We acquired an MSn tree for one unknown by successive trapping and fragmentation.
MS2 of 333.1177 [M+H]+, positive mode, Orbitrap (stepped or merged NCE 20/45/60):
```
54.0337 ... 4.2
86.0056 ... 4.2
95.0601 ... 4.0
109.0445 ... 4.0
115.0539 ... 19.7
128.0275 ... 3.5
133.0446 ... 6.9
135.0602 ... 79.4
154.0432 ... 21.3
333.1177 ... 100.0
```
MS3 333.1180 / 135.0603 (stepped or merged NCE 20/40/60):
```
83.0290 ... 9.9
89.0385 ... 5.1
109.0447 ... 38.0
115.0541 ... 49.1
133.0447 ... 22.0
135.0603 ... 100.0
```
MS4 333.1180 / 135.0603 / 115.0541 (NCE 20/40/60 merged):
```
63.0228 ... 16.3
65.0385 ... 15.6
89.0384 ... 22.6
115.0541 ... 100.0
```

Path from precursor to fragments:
C16H18FN4OS+, minus C7H10N4OS gives C9H8F+, minus FH gives C9H7+
Question: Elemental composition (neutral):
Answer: C16H17FN4OS
Question: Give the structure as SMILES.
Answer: Cc1nnc(N2CC(NC(=O)C3(c4ccc(F)cc4)CC3)C2)s1
